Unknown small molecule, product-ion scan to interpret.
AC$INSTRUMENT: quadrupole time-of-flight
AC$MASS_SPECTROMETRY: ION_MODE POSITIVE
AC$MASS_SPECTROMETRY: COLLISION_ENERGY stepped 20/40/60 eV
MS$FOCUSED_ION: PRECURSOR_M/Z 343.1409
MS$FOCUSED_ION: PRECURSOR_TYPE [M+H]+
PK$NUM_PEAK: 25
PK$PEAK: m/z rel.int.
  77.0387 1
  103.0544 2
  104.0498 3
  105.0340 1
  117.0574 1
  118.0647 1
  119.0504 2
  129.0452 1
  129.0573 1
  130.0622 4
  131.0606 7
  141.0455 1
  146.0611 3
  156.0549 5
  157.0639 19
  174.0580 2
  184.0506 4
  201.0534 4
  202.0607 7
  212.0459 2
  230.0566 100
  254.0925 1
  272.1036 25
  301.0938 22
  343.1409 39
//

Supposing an [M+H]+ ion, M works out to 343.1409 - 1.0073 = 342.1336 Da.
64 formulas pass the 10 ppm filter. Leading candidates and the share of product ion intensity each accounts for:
C10H18N10O2S +0.4 ppm, 93%
C17H18N4O4 +2.4 ppm, 91%
C15H20F2N4OS +3.0 ppm, 86%
C12H19ClN8O2 +4.9 ppm, 91%
Coverage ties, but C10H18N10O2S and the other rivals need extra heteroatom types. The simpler C17H18N4O4 is right (+2.4 ppm; RDBE 11).
Can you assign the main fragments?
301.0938 C14H13N4O4+, loss of propene (C3H6)
272.1036 C14H14N3O3+, loss of C3H5NO
230.0566 C11H8N3O3+, loss of C6H11NO
202.0607 C10H8N3O2+, loss of C7H11NO2
184.0506 C10H6N3O+, loss of C7H13NO3
156.0549 C9H6N3+, loss of C8H13NO4
Everything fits CC(OC(=O)c1cc(-c2ccco2)nc2c1cnn2C(C)C)C(N)=O, a C17H18N4O4 molecule.
